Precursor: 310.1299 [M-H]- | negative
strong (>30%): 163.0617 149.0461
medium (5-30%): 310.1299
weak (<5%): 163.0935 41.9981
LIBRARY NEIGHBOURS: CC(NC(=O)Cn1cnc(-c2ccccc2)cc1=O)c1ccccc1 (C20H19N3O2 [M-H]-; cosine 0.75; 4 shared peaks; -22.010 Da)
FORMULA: C16H17N5O2
FRAGMENTS: 163.0617 C7H7N4O-; 149.0461 C6H5N4O-
SMILES: Cc1ccc(NC(=O)Cn2cnc3c(cnn3C)c2=O)cc1C
INSTRUMENT: Orbitrap ID-X
COLLISION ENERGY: NCE 30%
